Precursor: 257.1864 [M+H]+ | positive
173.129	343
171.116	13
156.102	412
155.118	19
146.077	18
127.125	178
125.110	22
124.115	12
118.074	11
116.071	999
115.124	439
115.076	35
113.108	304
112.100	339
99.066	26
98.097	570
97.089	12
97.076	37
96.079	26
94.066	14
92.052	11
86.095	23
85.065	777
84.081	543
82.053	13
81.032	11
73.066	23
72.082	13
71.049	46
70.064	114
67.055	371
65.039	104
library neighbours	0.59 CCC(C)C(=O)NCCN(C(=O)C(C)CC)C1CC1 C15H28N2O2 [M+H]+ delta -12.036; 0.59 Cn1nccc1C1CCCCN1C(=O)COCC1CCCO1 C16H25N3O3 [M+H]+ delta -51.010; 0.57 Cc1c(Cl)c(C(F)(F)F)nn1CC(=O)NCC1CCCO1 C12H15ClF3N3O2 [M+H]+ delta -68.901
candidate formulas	C13H24N2O3 (+1.7 ppm), C11H21FN6 (-8.0 ppm), C13H24F4 (-8.9 ppm)
formula	C13H24N2O3
smiles	CC1CN(C(=O)COCC2CCCO2)CC(C)N1
instrument	Bruker timsTOF Pro 2
collision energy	40 eV
ccs	159.4
